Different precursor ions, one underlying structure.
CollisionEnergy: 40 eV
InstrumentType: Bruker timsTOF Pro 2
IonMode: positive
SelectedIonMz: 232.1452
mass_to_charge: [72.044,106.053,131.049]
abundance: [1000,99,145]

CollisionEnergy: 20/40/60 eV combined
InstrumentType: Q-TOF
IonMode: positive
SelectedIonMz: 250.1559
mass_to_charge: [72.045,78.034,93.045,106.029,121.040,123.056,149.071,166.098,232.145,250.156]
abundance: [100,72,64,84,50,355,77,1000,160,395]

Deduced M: 249.1485 from 232.1452 as [M+H-H2O]+; 249.1486 from 250.1559 as [M+H]+.
State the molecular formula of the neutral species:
C13H19N3O2
Which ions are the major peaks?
from the [M+H-H2O]+ precursor, 106.053 C6H6N2+; 72.044 C3H6NO+
Structure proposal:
CC(C)CC(=O)Nc1ccc(C(=O)N(C)C)cn1
